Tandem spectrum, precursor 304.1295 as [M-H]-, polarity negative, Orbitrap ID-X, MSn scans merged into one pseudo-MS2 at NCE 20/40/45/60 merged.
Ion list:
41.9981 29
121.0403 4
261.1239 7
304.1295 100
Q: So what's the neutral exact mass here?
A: 305.1376
Q: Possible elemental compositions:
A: C9H20N7O3P (+0.8 ppm), C16H20FN3S (+1.9 ppm), C15H19N3O4 (-2.6 ppm); 12 CHNOPSFCl formulas within 5 ppm
Q: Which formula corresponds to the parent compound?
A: C15H19N3O4
Q: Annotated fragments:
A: 261.1239 C14H17N2O3-, 121.0403 C6H5N2O-, 41.9981 CNO-
Q: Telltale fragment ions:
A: 41.9981 = cyanate
Q: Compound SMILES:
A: C1CN(C(=O)c2ccc(C(N)=O)cn2)CCC1CCC(=O)O
